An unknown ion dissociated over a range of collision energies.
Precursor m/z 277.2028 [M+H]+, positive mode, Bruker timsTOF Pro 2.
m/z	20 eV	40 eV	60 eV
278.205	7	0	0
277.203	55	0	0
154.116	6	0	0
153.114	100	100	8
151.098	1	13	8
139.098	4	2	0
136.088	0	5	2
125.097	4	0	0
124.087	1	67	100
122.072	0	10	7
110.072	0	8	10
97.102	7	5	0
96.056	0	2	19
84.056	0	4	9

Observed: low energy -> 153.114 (C7H13N4+) base peak; high energy -> 124.087 (C6H10N3+) base peak.
FRAGMENTS: 153.114 C7H13N4+; 151.098 C7H11N4+; 124.087 C6H10N3+; 122.072 C6H8N3+; 96.056 C4H6N3+
FORMULA: C15H24N4O
SMILES: Cc1nc(C2CCN(C(=O)C3CC3CC(C)C)C2)n[nH]1
